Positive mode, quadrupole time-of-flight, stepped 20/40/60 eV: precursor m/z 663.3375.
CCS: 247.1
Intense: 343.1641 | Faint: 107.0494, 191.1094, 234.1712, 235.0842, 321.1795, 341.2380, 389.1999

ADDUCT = [2M+Na]+
NEUTRAL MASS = 320.1736
FORMULA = C17H24N2O4
GROUPS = amide; methoxy; benzene ring; pyrrolidine
SMILES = COCC1CC(OC)CN1C(=O)CCc1ccccc1C(N)=O
